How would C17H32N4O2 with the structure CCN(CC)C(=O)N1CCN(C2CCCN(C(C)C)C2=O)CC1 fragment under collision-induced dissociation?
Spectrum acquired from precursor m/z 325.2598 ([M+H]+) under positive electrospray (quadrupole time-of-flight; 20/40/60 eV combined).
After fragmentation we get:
strong (>30%): 252.1714 325.2609
medium (5-30%): 72.0451 100.0763 112.1127
weak (<5%): 70.0659 210.1607 224.1765
